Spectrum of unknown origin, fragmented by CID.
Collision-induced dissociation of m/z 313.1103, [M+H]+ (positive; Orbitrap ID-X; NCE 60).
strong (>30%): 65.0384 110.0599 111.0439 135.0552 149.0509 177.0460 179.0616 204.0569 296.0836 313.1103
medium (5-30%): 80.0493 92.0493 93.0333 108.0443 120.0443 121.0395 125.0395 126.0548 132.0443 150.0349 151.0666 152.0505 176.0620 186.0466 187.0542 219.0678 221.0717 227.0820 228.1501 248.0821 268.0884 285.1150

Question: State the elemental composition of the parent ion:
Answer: C16H14FN4O2+
Question: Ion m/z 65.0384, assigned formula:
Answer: C5H5+
Question: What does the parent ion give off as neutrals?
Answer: H3N (ammonia) to 296.0836
Question: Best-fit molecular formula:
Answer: C16H13FN4O2
Question: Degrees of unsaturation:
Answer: 12
Question: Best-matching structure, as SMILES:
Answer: Oc1cccc(Nc2ncc(F)c(Nc3cccc(O)c3)n2)c1
